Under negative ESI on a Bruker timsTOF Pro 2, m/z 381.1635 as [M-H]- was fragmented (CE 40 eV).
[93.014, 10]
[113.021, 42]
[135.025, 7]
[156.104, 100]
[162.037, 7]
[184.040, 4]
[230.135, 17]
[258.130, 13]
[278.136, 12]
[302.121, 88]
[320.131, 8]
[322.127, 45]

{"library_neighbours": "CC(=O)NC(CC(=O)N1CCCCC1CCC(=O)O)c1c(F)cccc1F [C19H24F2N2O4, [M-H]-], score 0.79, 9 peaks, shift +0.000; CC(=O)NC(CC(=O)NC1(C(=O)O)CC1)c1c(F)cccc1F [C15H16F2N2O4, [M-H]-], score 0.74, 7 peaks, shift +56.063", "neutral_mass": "382.1704", "formula": "C19H24F2N2O4", "rdbe": "8", "smiles": "CC(=O)NC(CC(=O)N1CCCC(CCC(=O)O)C1)c1c(F)cccc1F"}
